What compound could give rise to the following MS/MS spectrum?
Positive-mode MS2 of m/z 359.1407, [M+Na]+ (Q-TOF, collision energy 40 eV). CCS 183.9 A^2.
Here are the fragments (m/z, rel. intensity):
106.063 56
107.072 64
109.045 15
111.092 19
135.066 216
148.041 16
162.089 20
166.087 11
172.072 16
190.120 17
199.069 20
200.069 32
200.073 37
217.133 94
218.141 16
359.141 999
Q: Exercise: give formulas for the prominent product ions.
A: 200.073 C9H14NO2S+, 135.066 C6H10NNaO+, 106.063 C5H9NNa+
Q: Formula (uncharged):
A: C17H24N2O3S
Q: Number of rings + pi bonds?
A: 7
Q: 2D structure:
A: C1CCCN(C(=O)C2CCCCN2S(=O)(=O)c2ccccc2)C1
